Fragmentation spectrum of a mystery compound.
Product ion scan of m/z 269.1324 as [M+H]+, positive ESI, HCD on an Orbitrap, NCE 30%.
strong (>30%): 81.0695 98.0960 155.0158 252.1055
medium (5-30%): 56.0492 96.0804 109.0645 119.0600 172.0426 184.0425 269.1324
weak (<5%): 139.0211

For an [M+H]+ ion, the uncharged species has mass 269.1324 - 1.0073 = 268.1251 Da.
Got 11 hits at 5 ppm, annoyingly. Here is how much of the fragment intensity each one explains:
C11H14F2N6 +1.2 ppm, 97%
C13H20N2O2S +2.1 ppm, 100%
C8H15F3N6O -3.1 ppm, 65%
Result: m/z 139.0211 explained (C7H7OS+, C13H20N2O2S); not explained (C11H14F2N6).
Taking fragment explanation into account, C13H20N2O2S ranks highest (+2.1 ppm; RDBE 5).
Here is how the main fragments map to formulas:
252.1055 C13H18NO2S+, loss of ammonia (H3N)
184.0425 C8H10NO2S+, loss of C5H11N
172.0426 C7H10NO2S+, loss of C6H11N
155.0158 C7H7O2S+, loss of C6H14N2
98.0960 C6H12N+, loss of C7H9NO2S
81.0695 C6H9+, loss of C7H12N2O2S
56.0492 C3H6N+, loss of C10H15NO2S
Each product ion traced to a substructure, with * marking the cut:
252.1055 *C1CCCCC1NS(=O)(=O)c1ccc(C)cc1
184.0425 *C(*)NS(=O)(=O)c1ccc(C)cc1
172.0426 *NS(=O)(=O)c1ccc(C)cc1
155.0158 *S(=O)(=O)c1ccc(C)cc1
Result: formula C13H20N2O2S, SMILES Cc1ccc(S(=O)(=O)NC2CCCCC2N)cc1
